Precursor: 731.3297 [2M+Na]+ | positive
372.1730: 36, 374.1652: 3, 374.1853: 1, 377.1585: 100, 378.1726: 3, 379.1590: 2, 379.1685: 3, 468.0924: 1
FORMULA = C19H22N4O3
FRAGMENTS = 377.1585 C19H22N4NaO3+
INSTRUMENT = Bruker timsTOF Pro 2
COLLISION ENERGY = stepped 20/40/60 eV
CCS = 262.0
